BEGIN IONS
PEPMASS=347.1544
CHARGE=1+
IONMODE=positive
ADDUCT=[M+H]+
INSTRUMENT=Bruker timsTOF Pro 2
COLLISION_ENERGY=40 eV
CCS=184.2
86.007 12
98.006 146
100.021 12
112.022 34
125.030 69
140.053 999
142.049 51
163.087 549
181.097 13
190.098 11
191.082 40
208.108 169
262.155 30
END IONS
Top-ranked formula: C17H22N4O2S. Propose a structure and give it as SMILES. CCC(C)(NC(=O)c1cc(N2CCOCC2)ccn1)c1nccs1.
